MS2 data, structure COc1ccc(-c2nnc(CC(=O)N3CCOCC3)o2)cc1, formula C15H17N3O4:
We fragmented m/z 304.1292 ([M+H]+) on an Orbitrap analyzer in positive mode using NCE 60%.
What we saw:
  42.0337=8
  44.0494=3
  70.0284=47
  70.0648=12
  77.0382=3
  86.0597=2
  88.0754=28
  95.0488=4
  100.0754=4
  105.0444=3
  114.0547=15
  125.0594=6
  133.0519=14
  133.0645=9
  135.0438=100
  146.0598=24
  149.0707=6
  174.0550=6
  189.0661=2
  217.0611=7
